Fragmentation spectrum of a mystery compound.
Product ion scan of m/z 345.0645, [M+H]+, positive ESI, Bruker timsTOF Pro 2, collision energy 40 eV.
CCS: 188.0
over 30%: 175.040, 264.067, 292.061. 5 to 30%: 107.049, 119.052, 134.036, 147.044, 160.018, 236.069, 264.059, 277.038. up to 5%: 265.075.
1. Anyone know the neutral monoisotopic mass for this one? 344.0564
2. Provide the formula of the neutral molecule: C17H13ClN2O4
3. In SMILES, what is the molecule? c1c(C(N)=O)ccc(Cl)c1NC(=O)c1coc2ccc(OC)cc12
